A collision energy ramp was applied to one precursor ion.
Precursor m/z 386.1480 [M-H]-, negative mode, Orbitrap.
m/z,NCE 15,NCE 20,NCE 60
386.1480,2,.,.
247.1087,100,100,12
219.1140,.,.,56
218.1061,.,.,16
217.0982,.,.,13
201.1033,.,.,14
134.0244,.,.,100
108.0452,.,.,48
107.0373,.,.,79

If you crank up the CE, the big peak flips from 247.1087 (C13H15N2O3-) to 134.0244 (C7H4NO2-).
FORMULA	C18H21N5O5
SMILES	Cc1noc(CNC(=O)N2CCC(C(=O)Nc3ccc4c(c3)OCO4)CC2)n1
